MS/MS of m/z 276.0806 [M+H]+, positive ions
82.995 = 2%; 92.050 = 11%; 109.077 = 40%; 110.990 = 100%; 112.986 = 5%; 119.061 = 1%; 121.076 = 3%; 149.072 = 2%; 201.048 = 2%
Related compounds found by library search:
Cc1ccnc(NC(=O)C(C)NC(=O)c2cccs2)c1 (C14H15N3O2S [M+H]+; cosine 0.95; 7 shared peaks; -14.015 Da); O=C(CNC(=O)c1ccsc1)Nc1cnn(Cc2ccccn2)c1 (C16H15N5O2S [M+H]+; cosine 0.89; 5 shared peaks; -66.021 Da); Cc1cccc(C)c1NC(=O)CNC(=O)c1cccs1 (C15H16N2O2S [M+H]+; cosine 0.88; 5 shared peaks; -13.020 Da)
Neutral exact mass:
275.0728
Molecular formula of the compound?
C13H13N3O2S
Assign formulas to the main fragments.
110.990 C5H3OS+, 109.077 C6H9N2+, 92.050 C6H6N+
What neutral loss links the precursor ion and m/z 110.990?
C8H11N3O
Molecule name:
N-(4-methylpyridin-2-yl)-2-[(thiophen-2-yl)formamido]acetamide
Predicted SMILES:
Cc1ccnc(NC(=O)CNC(=O)c2cccs2)c1
Instrument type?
Bruker timsTOF Pro 2
CE:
40 eV
CCS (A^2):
162.7
